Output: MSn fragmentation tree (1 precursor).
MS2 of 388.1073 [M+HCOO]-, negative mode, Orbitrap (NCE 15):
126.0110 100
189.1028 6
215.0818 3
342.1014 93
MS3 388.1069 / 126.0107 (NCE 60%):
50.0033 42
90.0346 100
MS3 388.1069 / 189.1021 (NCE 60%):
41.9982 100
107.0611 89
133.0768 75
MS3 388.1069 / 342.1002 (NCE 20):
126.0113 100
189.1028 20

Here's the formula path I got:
C19H19ClN3O4-, minus C13H14N2O4 gives C6H5ClN-
C19H19ClN3O4-, minus C8H6ClNO3 gives C11H13N2O-
C19H19ClN3O4-, minus CH2O2 gives C18H17ClN3O2-
formula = C18H18ClN3O2
smiles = O=C(Nc1cccc(N2CCCCC2=O)c1)Nc1ccccc1Cl
